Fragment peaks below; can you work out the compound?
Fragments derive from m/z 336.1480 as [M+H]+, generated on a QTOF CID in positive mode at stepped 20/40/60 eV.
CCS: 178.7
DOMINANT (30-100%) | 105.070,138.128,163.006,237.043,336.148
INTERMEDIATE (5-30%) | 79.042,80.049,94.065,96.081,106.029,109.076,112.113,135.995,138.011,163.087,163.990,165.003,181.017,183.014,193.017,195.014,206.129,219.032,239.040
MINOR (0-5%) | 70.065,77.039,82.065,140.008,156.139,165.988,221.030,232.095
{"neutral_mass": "335.1401", "precursor_ion": "C17H23ClN3O2+", "fragments": "237.043 C11H10ClN2O2+, 193.017 C9H6ClN2O+, 163.006 C8H4ClN2+, 138.128 C9H16N+, 105.070 C8H9+", "formula": "C17H22ClN3O2", "rdbe": "8", "groups": "alcohol; tertiary amine; benzene ring; piperidine; pyrimidine; aryl chloride", "smiles": "CC1CCN(CC(O)Cn2cnc3ccc(Cl)cc3c2=O)CC1", "name": "6-chloro-3-[2-hydroxy-3-(4-methylpiperidin-1-yl)propyl]-3,4-dihydroquinazolin-4-one"}
